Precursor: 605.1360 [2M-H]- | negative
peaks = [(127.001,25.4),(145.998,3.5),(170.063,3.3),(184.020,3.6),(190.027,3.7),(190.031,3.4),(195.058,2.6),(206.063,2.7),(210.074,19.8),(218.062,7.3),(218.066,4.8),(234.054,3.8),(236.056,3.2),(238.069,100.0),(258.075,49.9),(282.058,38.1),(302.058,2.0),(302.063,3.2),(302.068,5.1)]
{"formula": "C13H12F3NO4", "fragments": "282.058 C13H10F2NO4-, 258.075 C12H11F3NO2-, 218.062 C12H9FNO2-, 210.074 C11H10F2NO-, 190.031 C10H5FNO2-, 127.001 C6HF2O-", "smiles": "O=C(O)C1CCCCN1C(=O)c1cc(F)c(F)c(O)c1F", "instrument": "Bruker timsTOF Pro 2", "collision_energy": "60 eV", "ccs": "221.7"}
